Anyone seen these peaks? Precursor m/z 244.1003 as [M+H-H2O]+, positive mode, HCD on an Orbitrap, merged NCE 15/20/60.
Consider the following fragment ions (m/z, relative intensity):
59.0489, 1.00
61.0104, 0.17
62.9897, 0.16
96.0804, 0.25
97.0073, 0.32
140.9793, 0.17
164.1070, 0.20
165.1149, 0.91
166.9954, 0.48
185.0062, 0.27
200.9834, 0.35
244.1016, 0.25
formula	C11H19NO4S
groups	amide, alcohol
smiles	C(C)(C)(C(=O)N1CC(O)(C2CC2)C1)S(C)(=O)=O
